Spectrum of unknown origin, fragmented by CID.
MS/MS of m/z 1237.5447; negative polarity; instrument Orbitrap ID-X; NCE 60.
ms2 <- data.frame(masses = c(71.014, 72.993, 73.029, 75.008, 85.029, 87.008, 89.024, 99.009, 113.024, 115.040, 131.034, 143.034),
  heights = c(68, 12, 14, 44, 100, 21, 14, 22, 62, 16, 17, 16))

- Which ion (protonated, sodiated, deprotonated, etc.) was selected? [M-H]-
- The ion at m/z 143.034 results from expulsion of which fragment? C51H82O25
- Which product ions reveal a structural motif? 113.024 = hexuronic-acid or hexose ring fragment
- Formula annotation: C57H90O29
- What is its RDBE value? 13
- Substructures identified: carboxylic acid; ester; alcohol; glycoside
- Molecular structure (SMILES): CC1OC(OC2C(OC(=O)C34CCC(C)(C)CC3C3=CCC5C6(C)CC(O)C(OC7OC(C(=O)O)C(O)C(O)C7O)C(C)(CO)C6C(O)CC5(C)C3(C)CC4O)OC(CO)C2O)C(O)C(O)C1OC1OCC(O)C(OC2OCC(O)(CO)C2O)C1O
